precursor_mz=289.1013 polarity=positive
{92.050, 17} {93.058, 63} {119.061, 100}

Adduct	[M+H]+
Candidate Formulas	C15H16N2O2S (+2.7 ppm), C13H21O3PS (-3.0 ppm), C9H18F2N2O4S (-5.2 ppm); 43 CHNOPSFCl formulas within 10 ppm
Formula	C15H16N2O2S
Precursor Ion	C15H17N2O2S+
Groups	sulfonamide; benzene ring; pyridine
Smiles	CCc1ccc(S(=O)(=O)N2CCc3cnccc32)cc1
Instrument	Bruker timsTOF Pro 2
Collision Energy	60 eV
Ccs	167.0
